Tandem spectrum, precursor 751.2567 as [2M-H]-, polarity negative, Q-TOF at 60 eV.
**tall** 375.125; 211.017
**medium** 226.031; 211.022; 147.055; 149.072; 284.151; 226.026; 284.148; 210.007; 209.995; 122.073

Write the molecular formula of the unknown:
C16H20N6O3S
Which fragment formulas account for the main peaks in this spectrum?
149.072 C8H9N2O-; 147.055 C8H7N2O-; 122.073 C6H8N3-
Connectivity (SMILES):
CCc1noc2ncc(S(=O)(=O)N3CCN(C)C(c4ncc[nH]4)C3)cc12
Exam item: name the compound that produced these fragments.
4-({3-ethyl-[1,2]oxazolo[5,4-b]pyridin-5-yl}sulfonyl)-2-(1H-imidazol-2-yl)-1-methylpiperazine
